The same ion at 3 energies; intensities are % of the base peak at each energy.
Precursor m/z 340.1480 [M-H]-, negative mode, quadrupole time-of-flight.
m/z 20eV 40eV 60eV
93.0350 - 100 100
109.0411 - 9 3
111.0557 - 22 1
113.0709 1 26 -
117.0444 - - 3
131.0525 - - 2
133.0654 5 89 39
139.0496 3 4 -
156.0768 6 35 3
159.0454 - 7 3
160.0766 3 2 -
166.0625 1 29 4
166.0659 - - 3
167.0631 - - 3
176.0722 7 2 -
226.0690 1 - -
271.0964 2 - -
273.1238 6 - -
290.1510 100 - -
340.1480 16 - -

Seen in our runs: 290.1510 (C15H20N3O3-) tops the low-energy scan, 93.0350 (C6H5O-) tops the high-energy scan.
Question: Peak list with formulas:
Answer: 290.1510 C15H20N3O3-; 166.0625 C7H8N3O2-; 156.0768 C6H10N3O2-; 133.0654 C9H9O-; 113.0709 C5H9N2O-; 111.0557 C5H7N2O-; 93.0350 C6H5O-
Question: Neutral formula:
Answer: C16H21F2N3O3
Question: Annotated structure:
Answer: CCC(NC(=O)N1CCN(C)C(=O)C1)c1ccccc1OC(F)F
